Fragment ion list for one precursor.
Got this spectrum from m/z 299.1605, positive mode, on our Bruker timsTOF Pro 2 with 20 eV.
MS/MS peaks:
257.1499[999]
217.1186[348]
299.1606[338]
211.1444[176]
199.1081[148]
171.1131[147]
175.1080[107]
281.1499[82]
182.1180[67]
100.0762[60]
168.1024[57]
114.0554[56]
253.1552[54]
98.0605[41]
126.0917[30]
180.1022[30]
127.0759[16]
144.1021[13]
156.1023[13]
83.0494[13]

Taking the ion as [M+H]+, the neutral mass is 299.1605 - 1.0073 = 298.1532 Da.
Filtering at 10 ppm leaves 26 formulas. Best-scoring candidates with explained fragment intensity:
C13H28FO2PS +0.2 ppm, 68%
C14H22N2O5 +1.2 ppm, 100%
C12H24F2N2O2S +1.9 ppm, 82%
C8H23N6O4P +4.6 ppm, 84%
Consensus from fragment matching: C14H22N2O5 (+1.2 ppm error, RDBE 5).
Working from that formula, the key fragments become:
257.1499 C12H21N2O4+, loss of ketene (C2H2O)
217.1186 C9H17N2O4+, loss of C5H6O
211.1444 C11H19N2O2+, loss of C3H4O3
199.1081 C9H15N2O3+, loss of C5H8O2
171.1131 C8H15N2O2+, loss of C6H8O3
The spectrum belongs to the C14H22N2O5 compound CC(=O)N(CC(=O)O)CC1CN(C(=O)C2CCC2)CCO1.
